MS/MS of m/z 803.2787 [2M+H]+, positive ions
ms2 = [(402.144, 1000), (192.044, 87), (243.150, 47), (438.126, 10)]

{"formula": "C18H19F4N3O3", "rdbe": "9", "groups": "amide; methoxy; benzene ring; indole; piperidine; trifluoromethyl; aryl fluoride", "smiles": "COc1ccc(F)c2[nH]c(C(=O)NCC3CCN(C(=O)C(F)(F)F)CC3)cc12", "instrument": "Bruker timsTOF Pro 2", "collision_energy": "20 eV", "ccs": "257.1"}
